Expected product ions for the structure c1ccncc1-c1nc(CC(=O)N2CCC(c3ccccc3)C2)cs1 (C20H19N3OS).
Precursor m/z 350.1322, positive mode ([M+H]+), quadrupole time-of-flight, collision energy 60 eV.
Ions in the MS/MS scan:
m/z	Relative	ion
70.9959	482
91.0550	645	C7H7+
105.0456	359
115.0548	94	C9H7+
116.0623	159	C9H8+
129.0705	142	C10H9+
131.0614	146
131.0863	498	C10H11+
142.0529	60
148.1124	65	C10H14N+
175.0335	1000	C9H7N2S+
203.0279	220	C10H7N2OS+
CCS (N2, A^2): 188.3
